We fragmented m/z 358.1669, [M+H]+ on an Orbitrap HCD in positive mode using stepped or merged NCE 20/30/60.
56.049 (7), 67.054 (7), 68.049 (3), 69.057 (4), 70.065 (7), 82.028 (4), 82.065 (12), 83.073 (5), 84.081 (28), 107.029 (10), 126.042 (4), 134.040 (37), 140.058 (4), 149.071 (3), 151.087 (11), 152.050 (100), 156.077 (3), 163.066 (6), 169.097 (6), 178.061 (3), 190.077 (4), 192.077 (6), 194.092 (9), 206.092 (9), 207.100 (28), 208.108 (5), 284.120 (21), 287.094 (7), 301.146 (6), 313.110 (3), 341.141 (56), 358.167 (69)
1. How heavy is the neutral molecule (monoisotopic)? 357.1601
2. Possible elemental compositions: C18H20FN5O2 (-1.3 ppm), C12H28ClN5O3S (-1.4 ppm), C19H24N3O2P (-2.8 ppm), C15H26F3NO3S (+3.0 ppm); 28 CHNOPSFCl formulas within 5 ppm
3. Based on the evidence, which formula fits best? C18H20FN5O2
4. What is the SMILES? Cn1c(=O)cc(N2CCCC(N)C2)n(Cc2cc(F)ccc2C#N)c1=O
5. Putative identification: Trelagliptin
